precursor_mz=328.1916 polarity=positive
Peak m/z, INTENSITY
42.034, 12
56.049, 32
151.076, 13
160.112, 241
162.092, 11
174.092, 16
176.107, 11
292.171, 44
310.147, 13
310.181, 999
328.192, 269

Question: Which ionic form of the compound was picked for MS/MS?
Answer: [M+H]+
Question: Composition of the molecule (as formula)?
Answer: C20H25NO3
Question: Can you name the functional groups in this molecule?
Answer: phenol, alcohol, tertiary amine, benzene ring, piperidine
Question: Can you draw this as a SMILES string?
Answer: CC(C(O)c1ccc(O)cc1)N1CCC(O)(c2ccccc2)CC1
Question: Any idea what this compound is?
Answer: Traxoprodil
Question: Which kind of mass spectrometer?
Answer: Orbitrap ID-X
Question: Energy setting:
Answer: NCE 20
